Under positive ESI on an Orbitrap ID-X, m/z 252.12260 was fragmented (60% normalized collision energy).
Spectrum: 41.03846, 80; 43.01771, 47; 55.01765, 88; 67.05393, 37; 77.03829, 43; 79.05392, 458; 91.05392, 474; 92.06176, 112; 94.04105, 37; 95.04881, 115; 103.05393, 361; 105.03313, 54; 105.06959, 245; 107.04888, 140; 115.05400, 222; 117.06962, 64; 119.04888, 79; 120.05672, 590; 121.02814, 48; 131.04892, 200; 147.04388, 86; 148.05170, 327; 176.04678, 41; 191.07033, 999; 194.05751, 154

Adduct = [M+H]+
Formula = C13H17NO4
Rdbe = 6
Class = Benzenoids > Benzene and substituted derivatives > Benzoic acids and derivatives
Groups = amide; phenol; alcohol; methoxy; benzene ring
Smiles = C=CCc1cc(OC)c(O)c(C(=O)NCCO)c1
Name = Alibendol
